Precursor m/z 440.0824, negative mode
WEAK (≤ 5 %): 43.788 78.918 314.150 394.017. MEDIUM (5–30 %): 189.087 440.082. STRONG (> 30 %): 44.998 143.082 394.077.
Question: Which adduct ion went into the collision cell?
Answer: [M+HCOO]-
Question: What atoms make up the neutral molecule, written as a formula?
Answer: C17H22BrN3O3
Question: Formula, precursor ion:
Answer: C18H23BrN3O5-
Question: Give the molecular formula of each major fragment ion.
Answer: 394.077 C17H21BrN3O3-; 143.082 C6H11N2O2-
Question: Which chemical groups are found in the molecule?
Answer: amide, alcohol, urea, benzene ring, pyrrolidine, aryl bromide
Question: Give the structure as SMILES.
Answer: NC(=O)CC1CN(C(=O)NCC2(c3cccc(Br)c3)CC2)CC1O
Question: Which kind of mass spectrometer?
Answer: Orbitrap ID-X
Question: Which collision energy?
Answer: 15% (normalized)
